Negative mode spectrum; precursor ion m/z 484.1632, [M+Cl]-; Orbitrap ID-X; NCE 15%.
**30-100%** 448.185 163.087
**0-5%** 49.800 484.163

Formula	C23H26F3N3O3
Precursor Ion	C23H26ClF3N3O3-
Fragments	448.185 C23H25F3N3O3-, 163.087 C9H11N2O-
Neutral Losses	ClH (hydrogen chloride) to 448.185
Groups	urea; benzene ring; pyridine; trifluoromethyl
Smiles	N(Cc1cc2c([nH]c1=O)CCC2)C(=O)NC(c1cccc(C(F)(F)F)c1)C1CCOCC1
